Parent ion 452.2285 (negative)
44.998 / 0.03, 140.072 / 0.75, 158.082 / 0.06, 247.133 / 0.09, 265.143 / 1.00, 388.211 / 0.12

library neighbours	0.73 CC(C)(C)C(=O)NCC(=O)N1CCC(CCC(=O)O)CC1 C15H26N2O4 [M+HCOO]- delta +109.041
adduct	[M+HCOO]-
formula	C22H33NO6
rdbe	7
class	Organoheterocyclic compounds / Naphthofurans
groups	ester; lactone; amide; alcohol
name	Berkedrimane B
smiles	CC(=O)NC(C(=O)OC1CCC(C)(C)C2CC=C3C(=O)OCC3(O)C12C)C(C)C
reported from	Penicillium solitum
instrument	Orbitrap ID-X
collision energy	NCE 20
